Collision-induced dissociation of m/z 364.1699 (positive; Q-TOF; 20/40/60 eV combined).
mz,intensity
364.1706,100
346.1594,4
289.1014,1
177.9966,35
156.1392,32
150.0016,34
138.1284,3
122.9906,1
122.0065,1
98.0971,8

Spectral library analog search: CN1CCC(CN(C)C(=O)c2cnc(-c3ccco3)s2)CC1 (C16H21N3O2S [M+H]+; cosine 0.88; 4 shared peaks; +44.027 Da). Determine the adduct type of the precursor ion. [M+H]+. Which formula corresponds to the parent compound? C18H25N3O3S. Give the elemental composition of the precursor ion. C18H26N3O3S+. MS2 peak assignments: 346.1594 C18H24N3O2S+, 177.9966 C8H4NO2S+, 156.1392 C9H18NO+, 150.0016 C7H4NOS+, 98.0971 C6H12N+. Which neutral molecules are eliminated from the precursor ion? H2O (water) to 346.1594. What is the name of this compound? 2-(furan-2-yl)-N-{[1-(2-hydroxypropyl)piperidin-4-yl]methyl}-N-methyl-1,3-thiazole-5-carboxamide. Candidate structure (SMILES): CC(O)CN1CCC(CN(C)C(=O)c2cnc(-c3ccco3)s2)CC1.
